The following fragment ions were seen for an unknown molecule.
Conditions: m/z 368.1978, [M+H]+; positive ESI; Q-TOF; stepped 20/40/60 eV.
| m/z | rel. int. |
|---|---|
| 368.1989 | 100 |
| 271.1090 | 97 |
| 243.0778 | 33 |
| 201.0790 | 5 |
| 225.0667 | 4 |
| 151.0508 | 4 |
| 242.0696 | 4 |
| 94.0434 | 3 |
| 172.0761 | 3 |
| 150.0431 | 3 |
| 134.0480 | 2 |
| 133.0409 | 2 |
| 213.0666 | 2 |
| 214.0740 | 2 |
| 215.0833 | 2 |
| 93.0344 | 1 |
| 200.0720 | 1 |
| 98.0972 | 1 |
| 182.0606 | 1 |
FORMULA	C21H25N3O3
SMILES	CCOc1ccc(Oc2cc(CNC(=O)N3CCC4CC4C3)ccn2)cc1
